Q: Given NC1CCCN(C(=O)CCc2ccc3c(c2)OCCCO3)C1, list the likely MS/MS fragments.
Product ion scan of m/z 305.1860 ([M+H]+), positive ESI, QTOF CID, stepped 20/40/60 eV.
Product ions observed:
84.0810 (77), 101.1076 (5), 123.0447 (3), 135.0445 (18), 163.0763 (40), 288.1599 (41), 305.1864 (100)
Collision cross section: 167.0
